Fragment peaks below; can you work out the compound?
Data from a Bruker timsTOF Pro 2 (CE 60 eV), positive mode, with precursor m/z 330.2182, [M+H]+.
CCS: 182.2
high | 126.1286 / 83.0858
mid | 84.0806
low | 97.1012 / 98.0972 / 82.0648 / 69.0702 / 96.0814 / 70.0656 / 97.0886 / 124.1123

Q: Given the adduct [M+H]+, what is the neutral mass? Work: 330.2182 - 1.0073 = 329.2109 Da.
Accurate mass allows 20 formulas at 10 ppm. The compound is C19H27N3O2 (+1.8 ppm, 8 rings plus double bonds).
MS2 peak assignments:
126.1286 C8H16N+, loss of C11H12N2O2
98.0972 C6H12N+, loss of C13H16N2O2
97.1012 C7H13+, loss of C12H15N3O2
84.0806 C5H10N+, loss of C14H18N2O2; tetrahydropyridinium (piperidine type)
83.0858 C6H11+, loss of C13H17N3O2
Fragment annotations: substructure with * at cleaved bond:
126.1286 *CN1CC(C)CC(C)C1
97.1012 *CC(C)CC(C)C*
Compound: 2-(3,5-dimethylpiperidin-1-yl)-N-[3-(2-oxopyrrolidin-1-yl)phenyl]acetamide. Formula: C19H27N3O2. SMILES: CC1CC(C)CN(CC(=O)Nc2cccc(N3CCCC3=O)c2)C1.
Isomers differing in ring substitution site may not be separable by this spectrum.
